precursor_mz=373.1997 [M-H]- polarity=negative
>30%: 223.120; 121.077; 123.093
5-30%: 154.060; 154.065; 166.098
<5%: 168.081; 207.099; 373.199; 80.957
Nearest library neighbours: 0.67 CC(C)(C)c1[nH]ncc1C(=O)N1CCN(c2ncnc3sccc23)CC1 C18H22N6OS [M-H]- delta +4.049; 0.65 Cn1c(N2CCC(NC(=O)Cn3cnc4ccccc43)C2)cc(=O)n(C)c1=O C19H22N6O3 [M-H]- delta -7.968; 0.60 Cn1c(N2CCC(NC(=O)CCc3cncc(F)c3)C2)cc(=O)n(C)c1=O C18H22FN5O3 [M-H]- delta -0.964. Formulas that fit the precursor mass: C18H26N6O3 (+0.9 ppm), C13H32FN4O5P (-6.6 ppm), C16H33F2O5P (+9.6 ppm); 60 CHNOPSFCl formulas within 10 ppm. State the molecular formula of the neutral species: C18H26N6O3. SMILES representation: CCc1cc(CC(=O)NC2CCN(c3cc(=O)n(C)c(=O)n3C)C2)n(C)n1. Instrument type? Bruker timsTOF Pro 2. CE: 40 eV. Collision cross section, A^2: 197.6.
